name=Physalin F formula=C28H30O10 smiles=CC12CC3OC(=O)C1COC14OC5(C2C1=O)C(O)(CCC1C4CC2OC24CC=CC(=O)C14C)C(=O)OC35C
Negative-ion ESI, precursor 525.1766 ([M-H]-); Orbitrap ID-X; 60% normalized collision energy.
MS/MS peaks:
{"ms2": [[71.0132,10,"C3H3O2-"],[85.0288,10,"C4H5O2-"],[89.0238,17,"C3H5O3-"],[95.0495,15,"C6H7O-"],[107.0495,24,"C7H7O-"],[109.0287,12,"C6H5O2-"],[109.0651,10,"C7H9O-"],[121.0652,24,"C8H9O-"],[123.0444,34,"C7H7O2-"],[129.0185,35],[135.0444,100,"C8H7O2-"],[147.0806,28,"C10H11O-"],[149.0599,16,"C9H9O2-"],[149.0962,29,"C10H13O-"],[157.0651,12,"C11H9O-"],[163.0757,12,"C10H11O2-"],[175.0756,15,"C11H11O2-"],[187.0752,10,"C12H11O2-"],[193.0860,28]]}
